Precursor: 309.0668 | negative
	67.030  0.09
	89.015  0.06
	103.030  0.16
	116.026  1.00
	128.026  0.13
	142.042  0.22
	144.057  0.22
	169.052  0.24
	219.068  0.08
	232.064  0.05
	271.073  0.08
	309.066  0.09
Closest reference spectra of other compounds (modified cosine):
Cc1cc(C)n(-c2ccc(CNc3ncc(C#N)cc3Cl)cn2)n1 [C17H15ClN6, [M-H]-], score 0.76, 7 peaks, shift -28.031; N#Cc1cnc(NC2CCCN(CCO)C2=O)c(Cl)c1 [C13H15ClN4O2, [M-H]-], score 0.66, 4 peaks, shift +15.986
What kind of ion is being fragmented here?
[M-H]-
Predicted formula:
C15H11ClN6
Suggested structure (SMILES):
N#Cc1cnc(NCc2ccc(-n3cccn3)nc2)c(Cl)c1
Instrument:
Bruker timsTOF Pro 2
Which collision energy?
40 eV
CCS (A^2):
172.7
